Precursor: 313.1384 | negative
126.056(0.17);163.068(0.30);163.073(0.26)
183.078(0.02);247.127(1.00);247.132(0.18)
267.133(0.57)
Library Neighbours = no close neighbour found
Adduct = [M+HCOO]-
Formula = C11H19F3N2O2
Smiles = OC1(C)CC(NC(=O)NC(C(C)C)C(F)(F)F)C1
Instrument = Bruker timsTOF Pro 2
Collision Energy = 20 eV
Ccs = 165.5
